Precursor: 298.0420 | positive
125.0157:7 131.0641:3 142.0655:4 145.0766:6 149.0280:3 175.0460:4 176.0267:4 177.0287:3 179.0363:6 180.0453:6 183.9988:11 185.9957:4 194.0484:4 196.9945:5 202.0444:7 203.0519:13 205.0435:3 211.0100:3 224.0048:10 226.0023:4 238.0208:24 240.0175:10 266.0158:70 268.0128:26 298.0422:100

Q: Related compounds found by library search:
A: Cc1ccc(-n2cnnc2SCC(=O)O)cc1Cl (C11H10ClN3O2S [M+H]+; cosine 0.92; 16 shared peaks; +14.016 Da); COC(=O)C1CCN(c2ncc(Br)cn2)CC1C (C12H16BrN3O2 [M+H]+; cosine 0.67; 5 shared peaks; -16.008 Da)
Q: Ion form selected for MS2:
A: [M+H]+
Q: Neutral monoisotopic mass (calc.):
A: 297.0339
Q: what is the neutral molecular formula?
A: C12H12ClN3O2S
Q: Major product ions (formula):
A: 266.0158 C11H9ClN3OS+, 238.0208 C10H9ClN3S+, 224.0048 C9H7ClN3S+
Q: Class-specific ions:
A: 125.0157 = chlorobenzyl
Q: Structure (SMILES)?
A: COC(=O)CSc1nncn1-c1ccc(C)c(Cl)c1
Q: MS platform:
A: Bruker timsTOF Pro 2
Q: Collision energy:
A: stepped 20/40/60 eV
Q: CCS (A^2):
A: 163.6
